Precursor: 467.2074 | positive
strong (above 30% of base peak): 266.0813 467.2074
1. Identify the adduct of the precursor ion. [M+H]+
2. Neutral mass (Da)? 466.2005
3. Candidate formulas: C28H26N4O3 (-0.8 ppm), C18H37Cl2FN2O6 (-2.5 ppm), C24H35Cl2F3O (-3.4 ppm), C20H39Cl2F2O3P (+4.1 ppm); 114 CHNOPSFCl formulas within 5 ppm
4. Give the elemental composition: C28H26N4O3
5. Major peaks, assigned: 266.0813 C16H12NO3+
6. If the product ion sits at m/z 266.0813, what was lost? C12H15N3
7. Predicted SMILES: c12cccnc1[nH]cc2C1CCN(C(=O)c2cccc(NC(=O)C3Cc4ccccc4O3)c2)CC1
8. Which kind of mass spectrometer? Orbitrap ID-X
9. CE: NCE 20%
